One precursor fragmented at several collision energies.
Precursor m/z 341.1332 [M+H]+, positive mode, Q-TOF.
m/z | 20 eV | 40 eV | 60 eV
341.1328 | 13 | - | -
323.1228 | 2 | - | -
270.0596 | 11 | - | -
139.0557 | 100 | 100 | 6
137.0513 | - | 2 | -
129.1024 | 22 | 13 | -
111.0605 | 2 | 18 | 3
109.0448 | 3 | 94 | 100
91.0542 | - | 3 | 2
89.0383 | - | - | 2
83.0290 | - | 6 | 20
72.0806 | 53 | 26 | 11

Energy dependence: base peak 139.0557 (C8H8FO+) at low CE -> 109.0448 (C7H6F+) at high CE.
formula	C16H21FN2O3S
smiles	O=C(CNC(=O)CSCc1cc(F)ccc1OC)N1CCCC1
